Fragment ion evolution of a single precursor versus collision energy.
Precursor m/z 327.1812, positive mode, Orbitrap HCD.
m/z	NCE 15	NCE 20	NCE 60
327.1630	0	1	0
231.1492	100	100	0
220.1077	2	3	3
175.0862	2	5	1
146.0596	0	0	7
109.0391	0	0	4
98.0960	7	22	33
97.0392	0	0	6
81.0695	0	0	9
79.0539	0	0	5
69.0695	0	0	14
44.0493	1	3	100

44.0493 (C2H6N+) becomes the base peak at high energy, while 231.1492 (C14H19N2O+) holds that role at low energy.
adduct: [M+H]+
fragments: 231.1492 C14H19N2O+, 98.0960 C6H12N+, 69.0695 C5H9+, 44.0493 C2H6N+
formula: C18H22N4O2
smiles: Cc1ccc(NC(=O)N2CCCC(COc3ncccn3)C2)cc1
